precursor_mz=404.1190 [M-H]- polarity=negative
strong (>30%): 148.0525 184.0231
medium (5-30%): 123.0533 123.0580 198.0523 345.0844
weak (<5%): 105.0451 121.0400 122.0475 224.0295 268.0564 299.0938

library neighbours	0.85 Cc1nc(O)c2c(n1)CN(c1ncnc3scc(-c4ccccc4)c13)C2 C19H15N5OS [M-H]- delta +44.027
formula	C21H19N5O2S
fragments	345.0844 C19H13N4OS-, 268.0564 C14H10N3OS-, 224.0295 C12H6N3S-, 148.0525 C7H6N3O-, 123.0580 C6H7N2O-, 121.0400 C6H5N2O-, 105.0451 C6H5N2-
rdbe	15
smiles	COCc1nc(N2Cc3nc(C)nc(O)c3C2)c2c(-c3ccccc3)csc2n1
instrument	Bruker timsTOF Pro 2
collision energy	60 eV
ccs	202.9
